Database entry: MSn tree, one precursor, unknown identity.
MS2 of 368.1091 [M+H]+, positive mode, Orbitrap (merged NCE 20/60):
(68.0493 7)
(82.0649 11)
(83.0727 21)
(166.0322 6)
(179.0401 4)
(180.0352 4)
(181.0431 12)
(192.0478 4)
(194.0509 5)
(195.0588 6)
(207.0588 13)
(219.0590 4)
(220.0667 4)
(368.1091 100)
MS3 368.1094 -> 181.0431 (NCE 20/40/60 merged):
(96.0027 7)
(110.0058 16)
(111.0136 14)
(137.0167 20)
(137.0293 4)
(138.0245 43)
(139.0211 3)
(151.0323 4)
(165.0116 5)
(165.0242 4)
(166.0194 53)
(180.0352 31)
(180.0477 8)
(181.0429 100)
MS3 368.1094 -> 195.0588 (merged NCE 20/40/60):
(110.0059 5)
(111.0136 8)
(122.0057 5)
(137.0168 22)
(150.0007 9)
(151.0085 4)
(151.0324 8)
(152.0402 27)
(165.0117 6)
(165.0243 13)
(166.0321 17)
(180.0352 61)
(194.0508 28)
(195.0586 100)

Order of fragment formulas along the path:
C16H22N3O3S2+ -(C8H13NO2S)-> C8H9N2OS+
C16H22N3O3S2+ -(C7H11NO2S)-> C9H11N2OS+
Q: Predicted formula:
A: C16H21N3O3S2
Q: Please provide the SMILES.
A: COc1ccc2sc(N3CCCN(S(=O)(=O)C4CC4)CC3)nc2c1
